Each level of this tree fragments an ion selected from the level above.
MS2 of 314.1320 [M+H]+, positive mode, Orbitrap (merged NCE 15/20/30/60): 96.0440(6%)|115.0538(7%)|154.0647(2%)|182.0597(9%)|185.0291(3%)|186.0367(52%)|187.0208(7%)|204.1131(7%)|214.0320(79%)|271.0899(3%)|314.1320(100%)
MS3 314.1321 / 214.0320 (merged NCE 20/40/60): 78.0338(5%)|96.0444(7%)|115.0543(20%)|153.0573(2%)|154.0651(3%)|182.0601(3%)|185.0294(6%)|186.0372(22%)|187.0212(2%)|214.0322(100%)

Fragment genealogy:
C17H20N3OS+, minus C5H12N2 gives C12H8NOS+
formula	C17H19N3OS
smiles	CN1CCN(C(=O)c2cccnc2Sc2ccccc2)CC1
